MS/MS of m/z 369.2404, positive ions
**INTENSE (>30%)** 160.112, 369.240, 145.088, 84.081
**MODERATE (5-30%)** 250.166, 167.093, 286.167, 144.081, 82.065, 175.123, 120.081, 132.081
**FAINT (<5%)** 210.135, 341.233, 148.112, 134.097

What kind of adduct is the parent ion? [M+H]+
Formulas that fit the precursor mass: C20H28N6O (+1.8 ppm), C15H34FN4O3P (-5.8 ppm), C17H32N6OS (-7.4 ppm), C12H29FN8O4 (+9.6 ppm); 35 CHNOPSFCl formulas within 10 ppm
Suggest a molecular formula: C20H28N6O
Interpreted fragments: 286.167 C15H20N5O+; 250.166 C12H20N5O+; 167.093 C7H11N4O+; 160.112 C11H14N+; 145.088 C10H11N+; 144.081 C10H10N+; 84.081 C5H10N+; 82.065 C5H8N+
The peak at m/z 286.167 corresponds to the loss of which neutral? C5H9N
Which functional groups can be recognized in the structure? amide, secondary amine, aniline nitrogen, benzene ring, piperidine
Putative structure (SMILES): n1nc(C(=O)N2Cc3ccccc3N(C)CC2C)c(C)n1C1CCNCC1
Instrument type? Bruker timsTOF Pro 2
CE: 20/40/60 eV combined
Collision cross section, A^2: 194.0
